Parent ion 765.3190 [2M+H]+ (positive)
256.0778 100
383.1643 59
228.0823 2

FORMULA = C19H19FN6O2
SMILES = Cc1ccc(C(=O)NC(C)c2nnnn2C)cc1NC(=O)c1ccccc1F
INSTRUMENT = Bruker timsTOF Pro 2
COLLISION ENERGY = stepped 20/40/60 eV
CCS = 260.6
